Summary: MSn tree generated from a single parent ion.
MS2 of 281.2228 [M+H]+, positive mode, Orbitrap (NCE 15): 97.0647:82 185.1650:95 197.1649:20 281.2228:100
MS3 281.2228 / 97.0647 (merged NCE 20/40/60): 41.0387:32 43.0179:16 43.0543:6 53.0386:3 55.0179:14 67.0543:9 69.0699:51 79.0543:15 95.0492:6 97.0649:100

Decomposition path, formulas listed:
C16H29N2O2+, minus C10H20N2O gives C6H9O+
Formula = C16H28N2O2
Smiles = CC(C)CC(=O)N1CCC(NC(=O)C2CC2(C)C)CC1
